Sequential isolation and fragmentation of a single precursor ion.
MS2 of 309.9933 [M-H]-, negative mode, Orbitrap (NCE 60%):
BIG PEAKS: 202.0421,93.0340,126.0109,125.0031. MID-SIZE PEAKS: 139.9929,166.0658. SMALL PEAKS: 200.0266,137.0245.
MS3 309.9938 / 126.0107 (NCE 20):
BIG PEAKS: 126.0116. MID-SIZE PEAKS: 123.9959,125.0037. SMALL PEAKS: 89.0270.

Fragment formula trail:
C13H9ClNO4S-, minus C7H4O4S gives C6H5ClN-
FORMULA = C13H10ClNO4S
SMILES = O=C(O)c1ccc(S(=O)(=O)Nc2ccc(Cl)cc2)cc1
